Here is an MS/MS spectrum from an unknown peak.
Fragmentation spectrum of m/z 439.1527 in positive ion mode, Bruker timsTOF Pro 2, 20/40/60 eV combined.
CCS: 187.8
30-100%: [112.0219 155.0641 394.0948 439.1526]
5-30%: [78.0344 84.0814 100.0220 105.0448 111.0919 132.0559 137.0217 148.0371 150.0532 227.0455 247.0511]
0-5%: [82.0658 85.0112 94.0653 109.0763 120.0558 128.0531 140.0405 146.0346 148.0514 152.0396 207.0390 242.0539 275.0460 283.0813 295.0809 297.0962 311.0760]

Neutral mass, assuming [M+H]+: 439.1527 - 1.0073 = 438.1454 Da.
249 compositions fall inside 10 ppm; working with C19H21F3N6OS (+1.0 ppm; RDBE 11).
What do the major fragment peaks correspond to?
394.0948 C17H15F3N5OS+, loss of dimethylamine or ethylamine (C2H7N)
247.0511 C10H10F3N2S+, loss of C9H12N4O
155.0641 C7H11N2S+, loss of C12H11F3N4O
150.0532 C6H7F3N+, loss of C13H15N5OS
148.0371 C6H5F3N+, loss of C13H17N5OS
132.0559 C7H6N3+, loss of C12H16F3N3OS
112.0219 C5H6NS+, loss of C14H16F3N5O
100.0220 C4H6NS+, loss of C15H16F3N5O
78.0344 C5H4N+, loss of C14H18F3N5OS
Match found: C19H21F3N6OS / CN(C)Cc1cnc(CN2CCC(c3nc(-c4ccccn4)no3)(C(F)(F)F)C2)s1
